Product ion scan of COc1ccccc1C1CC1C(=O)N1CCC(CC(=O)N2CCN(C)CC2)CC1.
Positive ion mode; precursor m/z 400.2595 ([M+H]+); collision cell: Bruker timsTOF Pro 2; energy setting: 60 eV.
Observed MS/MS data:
(82.0665 20%)
(91.0553 28%)
(101.1082 22%)
(107.0500 5%)
(115.0551 23%)
(117.0709 9%)
(119.0867 4%)
(126.0922 23%)
(127.0550 10%)
(128.0621 6%)
(129.0704 3%)
(131.0498 26%)
(132.0576 20%)
(142.0422 5%)
(143.0497 7%)
(144.0576 13%)
(147.0814 25%)
(157.0659 9%)
(160.0528 100%)
(175.0764 7%)
Collision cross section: 192.2
